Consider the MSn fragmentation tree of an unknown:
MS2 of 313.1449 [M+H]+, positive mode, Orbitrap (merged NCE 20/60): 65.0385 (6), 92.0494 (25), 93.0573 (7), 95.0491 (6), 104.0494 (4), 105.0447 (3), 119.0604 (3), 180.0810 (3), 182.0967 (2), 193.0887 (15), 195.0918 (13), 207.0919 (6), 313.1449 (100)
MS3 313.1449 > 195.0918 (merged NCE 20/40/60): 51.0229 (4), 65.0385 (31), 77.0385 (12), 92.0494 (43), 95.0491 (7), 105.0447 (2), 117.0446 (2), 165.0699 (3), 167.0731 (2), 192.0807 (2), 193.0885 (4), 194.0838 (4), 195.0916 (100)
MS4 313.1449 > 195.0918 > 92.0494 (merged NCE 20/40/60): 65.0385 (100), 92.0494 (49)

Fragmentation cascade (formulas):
C20H17N4+ -(C7H6N2)-> C13H11N2+ -(C7H5N)-> C6H6N+
{"formula": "C20H16N4", "smiles": "c1ccc(N2N=C3N(c4ccccc4)C2N3c2ccccc2)cc1"}
